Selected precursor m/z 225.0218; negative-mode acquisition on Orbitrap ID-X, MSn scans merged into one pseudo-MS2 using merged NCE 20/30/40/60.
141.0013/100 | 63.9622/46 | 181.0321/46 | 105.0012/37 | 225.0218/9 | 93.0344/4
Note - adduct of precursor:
[M-H]-
Possible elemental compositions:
C7H8F2O6 (+0.8 ppm), C8H12F2OS2 (-3.0 ppm), C13H7ClN2 (-3.1 ppm), C10H10O4S (-4.0 ppm); 7 CHNOPSFCl formulas within 5 ppm
Composition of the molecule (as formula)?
C10H10O4S
Which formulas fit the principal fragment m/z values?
181.0321 C9H9O2S-; 141.0013 C6H5O2S-; 63.9622 O2S-
Substructure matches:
carboxylic acid; sulfone; benzene ring
Which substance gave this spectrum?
4-(Cyclopropylsulfonyl)benzoic acid
Suggested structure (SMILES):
O=C(O)c1ccc(S(=O)(=O)C2CC2)cc1
